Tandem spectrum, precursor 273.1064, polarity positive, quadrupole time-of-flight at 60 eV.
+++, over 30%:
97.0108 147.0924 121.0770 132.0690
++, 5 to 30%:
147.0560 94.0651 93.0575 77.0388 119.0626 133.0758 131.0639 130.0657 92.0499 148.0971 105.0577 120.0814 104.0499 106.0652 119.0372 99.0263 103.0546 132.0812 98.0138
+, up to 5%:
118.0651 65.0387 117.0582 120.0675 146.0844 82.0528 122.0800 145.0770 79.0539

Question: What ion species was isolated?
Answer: [M+H]+
Question: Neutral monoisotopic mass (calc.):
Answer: 272.0983
Question: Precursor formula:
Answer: C15H17N2OS+
Question: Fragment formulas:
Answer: 147.0924 C9H11N2+; 147.0560 C8H7N2O+; 132.0690 C8H8N2+; 121.0770 C7H9N2+; 97.0108 C5H5S+
Question: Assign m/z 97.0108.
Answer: C5H5S+
Question: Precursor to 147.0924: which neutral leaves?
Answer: C6H6OS
Question: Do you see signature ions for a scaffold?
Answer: 77.0388 = phenyl
Question: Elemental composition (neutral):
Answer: C15H16N2OS
Question: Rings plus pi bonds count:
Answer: 9
Question: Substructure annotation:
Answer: amide, aniline nitrogen, benzene ring, thiophene
Question: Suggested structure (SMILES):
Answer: O=C(Cc1cccs1)Nc1ccc2c(c1)CCCN2
